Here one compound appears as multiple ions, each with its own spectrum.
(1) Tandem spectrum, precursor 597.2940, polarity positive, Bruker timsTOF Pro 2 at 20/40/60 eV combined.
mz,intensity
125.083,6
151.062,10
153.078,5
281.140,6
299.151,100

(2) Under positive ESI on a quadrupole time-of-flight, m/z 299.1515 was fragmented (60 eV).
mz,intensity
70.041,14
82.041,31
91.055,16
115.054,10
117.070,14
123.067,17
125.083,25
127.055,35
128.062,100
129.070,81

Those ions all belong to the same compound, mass 298.1434 from 597.2940 as [2M+H]+, 298.1442 from 299.1515 as [M+H]+.
Question: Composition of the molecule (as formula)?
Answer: C16H18N4O2
Question: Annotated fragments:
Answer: from the [2M+H]+ precursor, 299.151 C16H19N4O2+, 281.140 C16H17N4O+, 153.078 C6H9N4O+, 151.062 C6H7N4O+, 125.083 C5H9N4+
Question: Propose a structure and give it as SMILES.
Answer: c12ccccc1CC(O)(C(=O)N1CCn3cnnc3C1)CC2
